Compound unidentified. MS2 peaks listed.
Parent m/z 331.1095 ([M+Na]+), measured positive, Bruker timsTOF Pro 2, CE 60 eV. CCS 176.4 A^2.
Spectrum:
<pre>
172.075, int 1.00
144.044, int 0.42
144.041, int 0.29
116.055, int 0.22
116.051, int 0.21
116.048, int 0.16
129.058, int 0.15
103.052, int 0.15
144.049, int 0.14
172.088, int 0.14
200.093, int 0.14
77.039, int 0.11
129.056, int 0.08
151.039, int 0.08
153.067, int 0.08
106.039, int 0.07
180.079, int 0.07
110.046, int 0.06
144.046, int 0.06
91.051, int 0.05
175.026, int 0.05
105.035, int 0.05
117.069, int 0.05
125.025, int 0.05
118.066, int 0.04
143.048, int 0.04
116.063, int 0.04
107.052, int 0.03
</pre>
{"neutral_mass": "308.1195", "diagnostic_ions": "77.039 = phenyl", "formula": "C15H20N2O3S", "groups": "amide; sulfonamide; benzene ring; piperidine", "smiles": "N1(S(C)(=O)=O)CCC(C(=O)N2CCc3ccccc32)CC1"}
